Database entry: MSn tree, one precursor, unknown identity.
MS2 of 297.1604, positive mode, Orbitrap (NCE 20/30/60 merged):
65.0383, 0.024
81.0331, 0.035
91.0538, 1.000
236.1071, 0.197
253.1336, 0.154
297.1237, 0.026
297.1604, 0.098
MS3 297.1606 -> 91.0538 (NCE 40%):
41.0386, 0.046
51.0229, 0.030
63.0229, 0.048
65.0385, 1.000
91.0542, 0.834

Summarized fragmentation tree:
C18H21N2O2+ -(C11H14N2O2)-> C7H7+
Ion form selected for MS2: [M+H-H2O]+
Which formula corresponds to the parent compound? C18H22N2O3
Suggested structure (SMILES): N#CCCN(Cc1ccccc1)C(=O)C1CCCCC1C(=O)O
